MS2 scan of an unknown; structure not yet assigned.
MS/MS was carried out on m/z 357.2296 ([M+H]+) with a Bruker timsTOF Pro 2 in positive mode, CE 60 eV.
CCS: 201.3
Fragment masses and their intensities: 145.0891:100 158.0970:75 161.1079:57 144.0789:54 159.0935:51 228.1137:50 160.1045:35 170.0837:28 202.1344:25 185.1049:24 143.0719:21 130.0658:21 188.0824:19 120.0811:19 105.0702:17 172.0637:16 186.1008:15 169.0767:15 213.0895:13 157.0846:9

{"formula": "C20H28N4O2", "smiles": "Cc1cc(C)cc(-n2nc(NC(=O)NC(C)C3CCOCC3)cc2C)c1"}
